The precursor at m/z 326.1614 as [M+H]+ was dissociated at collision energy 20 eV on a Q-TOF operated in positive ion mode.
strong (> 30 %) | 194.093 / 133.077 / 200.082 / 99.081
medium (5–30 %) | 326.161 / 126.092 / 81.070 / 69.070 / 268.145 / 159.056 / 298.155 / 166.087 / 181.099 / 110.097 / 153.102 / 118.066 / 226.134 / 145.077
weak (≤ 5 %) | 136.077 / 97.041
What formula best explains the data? C17H19N5O2. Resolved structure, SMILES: CCC1(Cn2cc(-c3nc(-c4ccc(C)cc4)no3)nn2)COC1.
